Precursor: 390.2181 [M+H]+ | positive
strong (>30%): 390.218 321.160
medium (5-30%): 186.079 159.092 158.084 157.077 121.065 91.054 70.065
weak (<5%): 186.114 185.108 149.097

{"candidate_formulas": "C24H27N3O2 (+1.3 ppm), C16H31N5O4S (+2.9 ppm), C16H31F4N3OS (-4.0 ppm), C17H32N3O5P (+7.4 ppm), C17H34ClF2NO4 (-9.3 ppm); 63 CHNOPSFCl formulas within 10 ppm", "formula": "C24H27N3O2", "precursor_ion": "C24H28N3O2+", "diagnostic_ions": "70.065 = pyrrolinium (proline/pyrrolidine immonium)", "smiles": "C=CCN1CC(c2nc3ccccc3n2CCCOc2ccccc2C)CC1=O", "instrument": "Bruker timsTOF Pro 2", "collision_energy": "20/40/60 eV combined", "ccs": "192.1"}
